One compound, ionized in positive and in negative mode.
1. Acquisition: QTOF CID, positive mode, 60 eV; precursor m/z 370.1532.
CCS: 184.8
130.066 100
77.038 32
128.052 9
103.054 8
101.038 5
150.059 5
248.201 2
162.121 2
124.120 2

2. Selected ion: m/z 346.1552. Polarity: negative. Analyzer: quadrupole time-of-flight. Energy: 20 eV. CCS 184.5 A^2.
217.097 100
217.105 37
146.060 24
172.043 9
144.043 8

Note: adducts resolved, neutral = 347.1640 from 370.1532 as [M+Na]+; 347.1625 from 346.1552 as [M-H]-.
FORMULA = C21H21N3O2
FRAGMENTS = from the [M+Na]+ precursor, 130.066 C9H8N+; 103.054 C8H7+; 101.038 C8H5+; 77.038 C6H5+
SMILES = CCN(Cc1c[nH]c2ccccc12)C(=O)CC1C(=O)Nc2ccccc21
